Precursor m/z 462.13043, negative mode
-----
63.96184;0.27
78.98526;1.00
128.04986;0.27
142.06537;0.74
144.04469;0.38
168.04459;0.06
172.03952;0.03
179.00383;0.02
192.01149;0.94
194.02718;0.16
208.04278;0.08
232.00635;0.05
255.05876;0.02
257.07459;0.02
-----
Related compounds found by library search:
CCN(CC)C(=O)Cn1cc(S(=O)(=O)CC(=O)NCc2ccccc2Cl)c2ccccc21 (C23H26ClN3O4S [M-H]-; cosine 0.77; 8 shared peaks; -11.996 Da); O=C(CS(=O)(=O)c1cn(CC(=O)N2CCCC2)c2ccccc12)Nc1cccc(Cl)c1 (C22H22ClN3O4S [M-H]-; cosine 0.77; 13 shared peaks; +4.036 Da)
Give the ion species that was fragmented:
[M-H]-
Which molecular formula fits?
C22H23F2N3O4S
Assign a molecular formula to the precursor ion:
C22H22F2N3O4S-
Main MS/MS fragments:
232.00635 C11H6NO3S-; 78.98526 CH3O2S-; 63.96184 O2S-
Functional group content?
amide; sulfone; benzene ring; indole; aryl fluoride
Tentative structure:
CCN(CC)C(=O)Cn1cc(S(=O)(=O)CC(=O)Nc2ccc(F)cc2F)c2ccccc21
Instrument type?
Orbitrap ID-X
Which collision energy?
NCE 60
